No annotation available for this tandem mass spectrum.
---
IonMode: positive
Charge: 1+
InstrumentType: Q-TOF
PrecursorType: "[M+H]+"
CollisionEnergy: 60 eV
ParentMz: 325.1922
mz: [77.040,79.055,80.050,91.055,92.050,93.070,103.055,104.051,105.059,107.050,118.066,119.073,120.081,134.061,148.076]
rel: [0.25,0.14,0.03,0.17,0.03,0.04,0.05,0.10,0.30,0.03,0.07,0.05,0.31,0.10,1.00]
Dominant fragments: 148.076 C9H10NO+, 134.061 C8H8NO+, 120.081 C8H10N+, 105.059 C7H7N+, 104.051 C7H6N+, 91.055 C7H7+, 79.055 C6H7+, 77.040 C6H5+. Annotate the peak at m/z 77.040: C6H5+. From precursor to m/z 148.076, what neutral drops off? C11H15NO. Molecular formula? C20H24N2O2. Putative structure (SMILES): CN(C)c1ccc(C(=O)N2CCC(Oc3ccccc3)CC2)cc1.
